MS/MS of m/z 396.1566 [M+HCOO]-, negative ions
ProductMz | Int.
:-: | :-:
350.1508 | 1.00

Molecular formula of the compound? C20H21N3O3. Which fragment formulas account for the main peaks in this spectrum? 350.1508 C20H20N3O3-. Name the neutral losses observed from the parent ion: CH2O2 (formic acid from the adduct) to 350.1508. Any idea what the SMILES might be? O=C1CCCN1CCC1CN(C(=O)c2cc[nH]c(=O)c2)c2ccccc21. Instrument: Orbitrap ID-X. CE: NCE 20%.
